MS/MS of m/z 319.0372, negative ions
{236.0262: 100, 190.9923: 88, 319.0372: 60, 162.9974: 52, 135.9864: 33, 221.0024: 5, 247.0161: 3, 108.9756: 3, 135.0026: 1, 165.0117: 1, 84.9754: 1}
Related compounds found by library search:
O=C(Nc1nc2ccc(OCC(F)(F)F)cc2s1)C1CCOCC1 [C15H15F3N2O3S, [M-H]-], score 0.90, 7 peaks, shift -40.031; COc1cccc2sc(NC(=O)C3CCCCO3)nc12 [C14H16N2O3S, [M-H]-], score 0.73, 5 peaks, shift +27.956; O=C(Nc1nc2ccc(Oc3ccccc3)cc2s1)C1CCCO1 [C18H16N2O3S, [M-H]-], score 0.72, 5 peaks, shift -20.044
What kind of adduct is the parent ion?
[M-H]-
Exact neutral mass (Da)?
320.0442
Neutral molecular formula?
C12H11F3N2O3S
Which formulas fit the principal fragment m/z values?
247.0161 C9H6F3N2OS-, 236.0262 C10H8N2O3S-, 221.0024 C9H5N2O3S-, 190.9923 C8H3N2O2S-, 162.9974 C7H3N2OS-
Can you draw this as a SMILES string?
c1c(OCC(F)(F)F)ccc2nc(NC(=O)COC)sc12
Instrument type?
Bruker timsTOF Pro 2
Which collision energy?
20/40/60 eV combined
CCS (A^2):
169.8
